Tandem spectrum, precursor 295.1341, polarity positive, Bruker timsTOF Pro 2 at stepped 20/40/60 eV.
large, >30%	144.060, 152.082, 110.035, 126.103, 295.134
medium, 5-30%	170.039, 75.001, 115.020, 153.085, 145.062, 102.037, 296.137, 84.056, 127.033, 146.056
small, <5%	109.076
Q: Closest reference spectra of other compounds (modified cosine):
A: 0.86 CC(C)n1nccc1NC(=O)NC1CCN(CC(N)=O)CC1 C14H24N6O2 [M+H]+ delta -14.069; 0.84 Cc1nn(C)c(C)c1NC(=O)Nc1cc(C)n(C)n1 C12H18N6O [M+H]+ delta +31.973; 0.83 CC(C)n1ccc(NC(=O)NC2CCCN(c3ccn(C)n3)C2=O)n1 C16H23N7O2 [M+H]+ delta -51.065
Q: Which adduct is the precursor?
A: [M+H]+
Q: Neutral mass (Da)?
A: 294.1263
Q: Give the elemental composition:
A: C12H18N6OS
Q: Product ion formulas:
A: 152.082 C7H10N3O+; 144.060 C5H10N3S+; 110.035 C4H4N3O+
Q: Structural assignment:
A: CCCc1nnc(NC(=O)Nc2cnn(CCC)c2)s1
